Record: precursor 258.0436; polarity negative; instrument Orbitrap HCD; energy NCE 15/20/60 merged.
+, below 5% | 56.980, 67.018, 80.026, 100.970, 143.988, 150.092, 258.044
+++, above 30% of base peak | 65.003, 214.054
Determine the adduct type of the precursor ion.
[M-H]-
What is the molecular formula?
C10H13NO5S
Elucidated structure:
O=C(O)c1cc(S(=O)(=O)N2CCCC2)c(C)o1
